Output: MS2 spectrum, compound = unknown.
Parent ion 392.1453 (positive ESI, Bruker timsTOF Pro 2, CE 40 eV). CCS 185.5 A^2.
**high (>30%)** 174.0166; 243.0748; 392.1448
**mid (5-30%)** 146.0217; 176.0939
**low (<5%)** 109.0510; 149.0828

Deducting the [M+H]+ adduct from the precursor gives 392.1453 - 1.0073 = 391.1380 Da.
Q: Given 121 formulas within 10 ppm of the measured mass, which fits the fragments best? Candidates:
C18H21N3O7 +0.2 ppm, 100%
C17H16F3N7O +3.0 ppm, 100%
C19H17N7O3 -3.2 ppm, 100%
Candidates C17H16F3N7O and C18H21N3O7 share identical fragment coverage; final call C17H16F3N7O (+3.0 ppm, RDBE 12).
Product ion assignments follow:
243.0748 C11H10F3N2O+, loss of C6H7N5
174.0166 C7H3F3NO+, loss of C10H14N6
Top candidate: 1-{5-methyl-[1,2,4]triazolo[1,5-a]pyrimidin-7-yl}-4-[3-(trifluoromethyl)pyridine-4-carbonyl]piperazine, C17H16F3N7O, SMILES Cc1cc(N2CCN(C(=O)c3ccncc3C(F)(F)F)CC2)n2ncnc2n1
